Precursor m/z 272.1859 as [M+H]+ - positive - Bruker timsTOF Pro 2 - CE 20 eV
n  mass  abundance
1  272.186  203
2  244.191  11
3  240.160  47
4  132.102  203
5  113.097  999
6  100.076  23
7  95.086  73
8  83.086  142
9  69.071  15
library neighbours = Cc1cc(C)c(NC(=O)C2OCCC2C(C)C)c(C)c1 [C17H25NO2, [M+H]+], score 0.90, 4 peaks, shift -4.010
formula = C14H25NO4
fragments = 240.160 C13H22NO3+, 132.102 C6H14NO2+, 113.097 C7H13O+, 95.086 C7H11+, 83.086 C6H11+
diagnostic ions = 100.076 = methylene-morpholinium
smiles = COCC1COCCN1C(=O)C1OCCC1C(C)C
name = rac-3-(methoxymethyl)-4-[(2R,3R)-3-(propan-2-yl)oxolane-2-carbonyl]morpholine
